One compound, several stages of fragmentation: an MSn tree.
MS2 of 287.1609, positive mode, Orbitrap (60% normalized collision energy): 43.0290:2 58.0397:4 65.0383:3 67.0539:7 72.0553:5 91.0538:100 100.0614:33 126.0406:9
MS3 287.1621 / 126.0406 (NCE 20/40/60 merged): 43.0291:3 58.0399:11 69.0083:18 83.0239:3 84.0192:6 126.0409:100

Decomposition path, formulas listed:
C14H19N6O+, minus C11H15N gives C3H4N5O+
Adduct	[M+H]+
Formula	C14H18N6O
Smiles	Cn1nnc(NC(=O)NCC2CC(c3ccccc3)C2)n1
